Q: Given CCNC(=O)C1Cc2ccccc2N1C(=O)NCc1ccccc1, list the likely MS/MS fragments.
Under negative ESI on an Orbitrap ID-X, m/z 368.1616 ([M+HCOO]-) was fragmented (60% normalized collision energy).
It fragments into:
Strong [30-100%]: m/z 116.050 [C8H6N-] 189.102 [C11H13N2O-]
Medium [5-30%]: m/z 44.998 118.066 [C8H8N-] 144.045 [C9H6NO-] 171.092 [C11H11N2-]
